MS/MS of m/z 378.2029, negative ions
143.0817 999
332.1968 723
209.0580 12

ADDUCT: [M+HCOO]-
FORMULA: C18H27N3O3
NEUTRAL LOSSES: CH2O2 (formic acid from the adduct) to 332.1968
GROUPS: amide, urea, benzene ring, morpholine
SMILES: Cc1cc(C)cc(CC(C)NC(=O)N2CC(C)OC(C(N)=O)C2)c1
INSTRUMENT: Bruker timsTOF Pro 2
COLLISION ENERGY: 20 eV
CCS: 191.3
